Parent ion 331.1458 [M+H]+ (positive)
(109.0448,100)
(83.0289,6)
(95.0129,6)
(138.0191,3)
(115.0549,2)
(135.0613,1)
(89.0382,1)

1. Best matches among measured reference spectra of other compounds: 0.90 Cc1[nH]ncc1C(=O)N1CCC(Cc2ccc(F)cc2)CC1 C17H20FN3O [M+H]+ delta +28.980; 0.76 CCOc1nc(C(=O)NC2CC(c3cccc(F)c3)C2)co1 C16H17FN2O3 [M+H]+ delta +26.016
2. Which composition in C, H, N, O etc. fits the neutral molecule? C18H19FN2O3
3. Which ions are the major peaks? 138.0191 C6H4NO3+, 109.0448 C7H6F+, 95.0129 C5H3O2+
4. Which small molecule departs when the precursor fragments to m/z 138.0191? C12H16FN
5. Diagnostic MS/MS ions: 109.0448 = fluorobenzyl
6. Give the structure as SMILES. NC(=O)c1ccc(C(=O)NC(c2ccc(F)cc2)C2CCCC2)o1
7. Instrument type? Bruker timsTOF Pro 2
8. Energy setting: 60 eV
9. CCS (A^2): 180.4
